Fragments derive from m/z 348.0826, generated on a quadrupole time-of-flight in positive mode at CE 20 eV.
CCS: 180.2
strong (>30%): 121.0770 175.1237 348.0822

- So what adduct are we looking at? [M+H]+
- Identify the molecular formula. C15H18BrN5
- What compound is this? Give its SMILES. Cc1ccc(N2CCC(Nc3ncc(Br)cn3)CC2)nc1
